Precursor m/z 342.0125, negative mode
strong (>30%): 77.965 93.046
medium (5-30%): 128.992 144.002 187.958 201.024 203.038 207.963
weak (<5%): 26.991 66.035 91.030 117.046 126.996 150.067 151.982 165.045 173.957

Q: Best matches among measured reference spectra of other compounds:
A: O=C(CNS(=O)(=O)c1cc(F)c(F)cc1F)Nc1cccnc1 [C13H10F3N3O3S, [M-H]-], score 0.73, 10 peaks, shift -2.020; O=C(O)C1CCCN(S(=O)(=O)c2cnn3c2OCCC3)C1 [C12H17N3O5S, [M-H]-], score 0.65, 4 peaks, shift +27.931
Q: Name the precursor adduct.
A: [M-H]-
Q: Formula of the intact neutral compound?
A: C13H11ClFN3O3S
Q: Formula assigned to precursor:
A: C13H10ClFN3O3S-
Q: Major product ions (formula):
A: 187.958 C6H3ClNO2S-; 128.992 C6H3ClF-; 93.046 C5H5N2-; 77.965 NO2S-
Q: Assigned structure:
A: O=C(CNS(=O)(=O)c1cc(Cl)ccc1F)Nc1cccnc1
Q: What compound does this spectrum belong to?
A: 2-(5-chloro-2-fluorobenzenesulfonamido)-N-(pyridin-3-yl)acetamide
Q: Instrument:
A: Bruker timsTOF Pro 2
Q: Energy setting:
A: 60 eV
Q: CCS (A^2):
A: 172.2
